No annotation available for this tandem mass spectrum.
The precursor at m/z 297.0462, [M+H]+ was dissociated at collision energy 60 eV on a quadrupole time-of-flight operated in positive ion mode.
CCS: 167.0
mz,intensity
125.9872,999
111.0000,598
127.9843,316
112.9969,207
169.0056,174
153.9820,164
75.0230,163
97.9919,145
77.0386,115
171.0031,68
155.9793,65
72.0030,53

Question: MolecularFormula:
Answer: C13H13ClN2O2S
Question: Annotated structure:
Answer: COc1ccc(Cl)cc1C(=O)NCc1nc(C)cs1
